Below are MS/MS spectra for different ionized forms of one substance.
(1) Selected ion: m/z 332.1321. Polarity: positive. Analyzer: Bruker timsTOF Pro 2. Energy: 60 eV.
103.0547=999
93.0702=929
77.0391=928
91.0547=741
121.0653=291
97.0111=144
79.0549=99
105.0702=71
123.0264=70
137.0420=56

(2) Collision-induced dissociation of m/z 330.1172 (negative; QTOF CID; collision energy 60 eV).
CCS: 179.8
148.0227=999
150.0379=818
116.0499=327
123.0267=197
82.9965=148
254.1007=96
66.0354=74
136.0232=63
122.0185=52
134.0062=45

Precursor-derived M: 331.1248 from 332.1321 as [M+H]+; 331.1245 from 330.1172 as [M-H]-.
formula: C18H21NO3S
fragments: from the [M-H]- precursor, 150.0379 C8H8NS-; 148.0227 C8H6NS-; 123.0267 C7H7S-; 116.0499 C8H6N-; 82.9965 C4H3S-
name: 2-[(3S,4R)-3-(hydroxymethyl)-4-(thiophen-3-yl)pyrrolidin-1-yl]-2-(2-methylphenyl)acetic acid
smiles: Cc1ccccc1C(C(=O)O)N1CC(CO)C(c2ccsc2)C1
